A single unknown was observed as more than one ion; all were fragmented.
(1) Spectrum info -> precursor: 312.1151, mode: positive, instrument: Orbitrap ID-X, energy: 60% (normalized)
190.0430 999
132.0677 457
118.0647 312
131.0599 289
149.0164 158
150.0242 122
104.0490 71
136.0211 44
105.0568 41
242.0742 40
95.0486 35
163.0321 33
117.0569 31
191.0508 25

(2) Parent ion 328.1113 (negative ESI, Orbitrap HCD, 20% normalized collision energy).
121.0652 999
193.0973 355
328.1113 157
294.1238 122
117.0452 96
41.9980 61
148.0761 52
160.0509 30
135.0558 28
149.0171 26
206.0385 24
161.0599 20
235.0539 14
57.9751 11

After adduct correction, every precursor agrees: 329.1184 from 312.1151 as [M+H-H2O]+, 329.1186 from 328.1113 as [M-H]-.
Which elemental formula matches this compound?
C17H19N3O2S
Which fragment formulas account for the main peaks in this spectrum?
from the [M-H]- precursor, 193.0973 C10H13N2O2-, 148.0761 C9H10NO-, 121.0652 C8H9O-, 41.9980 CNO-
Report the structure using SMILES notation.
Cc1ccc(C)c(OCC(=O)NNC(=S)Nc2ccccc2)c1
